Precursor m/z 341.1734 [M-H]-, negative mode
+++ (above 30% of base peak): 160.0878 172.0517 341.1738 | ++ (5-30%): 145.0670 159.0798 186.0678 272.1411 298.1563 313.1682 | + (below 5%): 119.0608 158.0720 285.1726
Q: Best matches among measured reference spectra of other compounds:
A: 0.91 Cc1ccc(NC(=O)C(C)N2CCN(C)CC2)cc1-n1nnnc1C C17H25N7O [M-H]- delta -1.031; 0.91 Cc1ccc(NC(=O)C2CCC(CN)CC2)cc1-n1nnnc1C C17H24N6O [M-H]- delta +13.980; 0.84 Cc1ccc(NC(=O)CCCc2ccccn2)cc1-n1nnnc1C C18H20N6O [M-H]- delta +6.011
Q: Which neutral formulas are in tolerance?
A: C19H25F3O2 (0.0 ppm), C9H24ClFN10O (-0.1 ppm), C17H22N6O2 (+0.7 ppm), C9H27ClN10S (-6.6 ppm), C17H27FN2O2S (+8.6 ppm); 45 CHNOPSFCl formulas within 10 ppm
Q: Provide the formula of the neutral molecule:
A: C17H22N6O2
Q: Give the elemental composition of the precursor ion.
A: C17H21N6O2-
Q: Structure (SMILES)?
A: c1c(NC(=O)CN2CCCCCC2=O)ccc(C)c1-n1nnnc1C
Q: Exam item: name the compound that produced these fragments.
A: N-[4-methyl-3-(5-methyl-1H-1,2,3,4-tetrazol-1-yl)phenyl]-2-(2-oxoazepan-1-yl)acetamide
Q: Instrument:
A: Bruker timsTOF Pro 2
Q: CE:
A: 20/40/60 eV combined
Q: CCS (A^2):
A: 188.8
